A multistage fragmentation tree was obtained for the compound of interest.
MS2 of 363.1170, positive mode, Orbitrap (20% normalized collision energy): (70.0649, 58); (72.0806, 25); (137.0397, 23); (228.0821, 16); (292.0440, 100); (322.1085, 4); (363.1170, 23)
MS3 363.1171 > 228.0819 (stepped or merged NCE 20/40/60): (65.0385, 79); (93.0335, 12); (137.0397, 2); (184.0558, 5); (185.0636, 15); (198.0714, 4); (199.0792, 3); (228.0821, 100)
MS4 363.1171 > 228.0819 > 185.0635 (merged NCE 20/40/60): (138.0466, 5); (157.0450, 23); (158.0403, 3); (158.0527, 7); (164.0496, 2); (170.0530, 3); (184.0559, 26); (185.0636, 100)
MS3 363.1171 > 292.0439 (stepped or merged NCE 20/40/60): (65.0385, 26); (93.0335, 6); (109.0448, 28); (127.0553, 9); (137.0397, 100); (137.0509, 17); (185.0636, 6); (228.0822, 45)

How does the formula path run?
C18H20FN2O3S+ -(C4H9NO2S)-> C14H11FNO+ -(C2H3O)-> C12H8FN+
C18H20FN2O3S+ -(C4H9N)-> C14H11FNO3S+
{"adduct": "[M+H]+", "formula": "C18H19FN2O3S", "smiles": "Cc1cc(C(=O)Nc2ccc(S(=O)(=O)N3CCCC3)cc2)ccc1F", "name": "4-fluoro-3-methyl-N-[4-(pyrrolidine-1-sulfonyl)phenyl]benzamide"}
